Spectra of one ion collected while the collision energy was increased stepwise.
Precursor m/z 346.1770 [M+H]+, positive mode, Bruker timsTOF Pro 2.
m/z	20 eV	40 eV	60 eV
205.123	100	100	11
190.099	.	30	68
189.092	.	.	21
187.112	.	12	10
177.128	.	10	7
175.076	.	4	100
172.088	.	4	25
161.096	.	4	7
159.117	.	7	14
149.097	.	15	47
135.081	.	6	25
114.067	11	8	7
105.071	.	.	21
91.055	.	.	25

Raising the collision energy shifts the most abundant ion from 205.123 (C13H17O2+) to 175.076 (C11H11O2+).
Q: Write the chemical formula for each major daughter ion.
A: 205.123 C13H17O2+; 189.092 C12H13O2+; 187.112 C13H15O+; 177.128 C12H17O+; 175.076 C11H11O2+; 159.117 C12H15+; 149.097 C10H13O+; 135.081 C9H11O+
Q: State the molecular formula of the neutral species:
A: C18H23N3O4
Q: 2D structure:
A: COc1cn[nH]c1NC(=O)C1(C)CCc2c(C)c(O)c(C)c(C)c2O1
Q: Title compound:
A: 6-hydroxy-N-(4-methoxy-1H-pyrazol-5-yl)-2,5,7,8-tetramethyl-3,4-dihydro-2H-1-benzopyran-2-carboxamide
